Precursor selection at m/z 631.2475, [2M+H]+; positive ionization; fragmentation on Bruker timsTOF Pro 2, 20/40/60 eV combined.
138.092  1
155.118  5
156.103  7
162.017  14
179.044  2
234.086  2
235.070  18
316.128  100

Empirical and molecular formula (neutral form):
C14H16F3N3O2
What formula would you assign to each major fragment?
155.118 C8H15N2O+
Which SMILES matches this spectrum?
O=C(NC1CN(C(=O)c2c[nH]c(C(F)(F)F)c2)C1)C1CCC1
